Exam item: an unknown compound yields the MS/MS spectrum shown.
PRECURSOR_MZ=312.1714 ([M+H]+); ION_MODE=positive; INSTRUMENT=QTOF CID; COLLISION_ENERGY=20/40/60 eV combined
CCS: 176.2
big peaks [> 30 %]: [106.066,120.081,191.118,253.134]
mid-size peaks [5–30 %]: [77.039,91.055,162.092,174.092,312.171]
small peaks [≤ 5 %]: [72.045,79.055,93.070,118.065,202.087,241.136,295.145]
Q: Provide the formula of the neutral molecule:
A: C18H21N3O2
Q: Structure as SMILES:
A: Cc1cccc(N(CCC(N)=O)CC(=O)Nc2ccccc2)c1
